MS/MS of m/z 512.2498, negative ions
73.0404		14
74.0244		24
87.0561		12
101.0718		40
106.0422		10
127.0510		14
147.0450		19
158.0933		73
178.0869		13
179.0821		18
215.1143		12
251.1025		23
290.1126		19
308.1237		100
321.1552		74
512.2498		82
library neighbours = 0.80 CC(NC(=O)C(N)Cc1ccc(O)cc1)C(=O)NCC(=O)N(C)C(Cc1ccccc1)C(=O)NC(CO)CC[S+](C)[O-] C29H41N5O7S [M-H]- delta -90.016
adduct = [M-H]-
formula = C26H35N5O6
precursor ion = C26H34N5O6-
smiles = C(O)CNC(=O)C(Cc1ccccc1)N(C)C(=O)CNC(=O)C(C)NC(=O)C(N)Cc1ccc(O)cc1
name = DAMGO
instrument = Orbitrap ID-X, MSn scans merged into one pseudo-MS2
collision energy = stepped or merged NCE 20/30/40/60
